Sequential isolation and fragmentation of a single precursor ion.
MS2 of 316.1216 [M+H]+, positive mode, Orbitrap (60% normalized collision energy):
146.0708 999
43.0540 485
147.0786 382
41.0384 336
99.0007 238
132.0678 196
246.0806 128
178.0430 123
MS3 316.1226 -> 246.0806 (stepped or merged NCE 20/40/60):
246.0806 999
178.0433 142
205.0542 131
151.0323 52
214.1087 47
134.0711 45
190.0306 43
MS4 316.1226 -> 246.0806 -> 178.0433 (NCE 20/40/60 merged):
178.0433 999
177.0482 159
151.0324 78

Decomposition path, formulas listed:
C15H18N5OS+ -(C4H6O)-> C11H12N5S+
{"formula": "C15H17N5OS", "smiles": "Cc1cc(-c2nn3c(C)nnc3s2)ccc1NC(=O)C(C)C"}
